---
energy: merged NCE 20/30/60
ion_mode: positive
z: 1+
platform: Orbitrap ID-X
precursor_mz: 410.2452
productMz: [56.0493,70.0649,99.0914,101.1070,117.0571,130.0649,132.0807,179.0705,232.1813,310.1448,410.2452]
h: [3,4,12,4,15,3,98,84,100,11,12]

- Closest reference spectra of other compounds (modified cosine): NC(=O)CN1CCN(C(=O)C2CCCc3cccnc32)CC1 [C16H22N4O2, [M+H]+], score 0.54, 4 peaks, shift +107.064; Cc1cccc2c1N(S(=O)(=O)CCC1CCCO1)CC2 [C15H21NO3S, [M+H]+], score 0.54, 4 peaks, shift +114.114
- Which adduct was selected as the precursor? [M+H]+
- Formula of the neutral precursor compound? C24H31N3O3
- Major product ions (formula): 232.1813 C14H22N3+, 179.0705 C10H11O3+, 132.0807 C9H10N+, 117.0571 C8H7N+, 101.1070 C5H13N2+, 99.0914 C5H11N2+, 70.0649 C4H8N+
- To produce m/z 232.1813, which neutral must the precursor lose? C10H10O3
- In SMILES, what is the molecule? CC(C)c1cc(C(=O)N2Cc3ccc(CN4CCN(C)CC4)cc3C2)c(O)cc1O
- Name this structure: Onalespib
